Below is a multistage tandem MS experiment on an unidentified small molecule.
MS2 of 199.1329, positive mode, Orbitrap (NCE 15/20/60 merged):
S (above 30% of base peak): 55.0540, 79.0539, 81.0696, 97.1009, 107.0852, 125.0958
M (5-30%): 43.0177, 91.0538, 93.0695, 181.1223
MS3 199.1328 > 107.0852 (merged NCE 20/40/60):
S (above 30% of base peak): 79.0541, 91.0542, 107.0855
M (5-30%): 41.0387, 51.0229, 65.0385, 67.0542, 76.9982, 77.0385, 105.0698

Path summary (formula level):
C11H19O3+ -(C3H8O3)-> C8H11+
1. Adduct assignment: [M+H-H2O]+
2. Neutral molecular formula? C11H20O4
3. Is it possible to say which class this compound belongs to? Organoheterocyclic compounds > Oxolanes
4. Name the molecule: Homononactinic acid
5. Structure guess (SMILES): CCC(O)CC1CCC(C(C)C(=O)O)O1
